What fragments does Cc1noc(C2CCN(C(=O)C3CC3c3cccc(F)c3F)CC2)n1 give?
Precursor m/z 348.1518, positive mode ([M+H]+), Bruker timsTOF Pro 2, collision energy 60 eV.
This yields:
133.046 = 100
163.036 = 87 [C10H5F2+]
127.036 = 61 [C7H5F2+]
143.030 = 28
151.036 = 25 [C9H5F2+]
153.052 = 23 [C9H7F2+]
84.081 = 8 [C5H10N+]
180.038 = 7
Ion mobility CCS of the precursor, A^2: 181.5
